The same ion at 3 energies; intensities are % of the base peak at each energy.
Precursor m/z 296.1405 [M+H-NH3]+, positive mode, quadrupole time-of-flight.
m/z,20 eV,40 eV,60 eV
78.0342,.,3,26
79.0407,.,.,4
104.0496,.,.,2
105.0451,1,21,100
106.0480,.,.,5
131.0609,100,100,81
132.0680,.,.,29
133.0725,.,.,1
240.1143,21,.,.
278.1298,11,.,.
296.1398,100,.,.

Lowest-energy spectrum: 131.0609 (C8H7N2+) on top. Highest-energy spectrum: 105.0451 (C6H5N2+) on top.
FORMULA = C17H20N4O2
SMILES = CCNC(=O)c1ccc(C)c(NC(=O)c2cnn(C3CC3)c2)c1
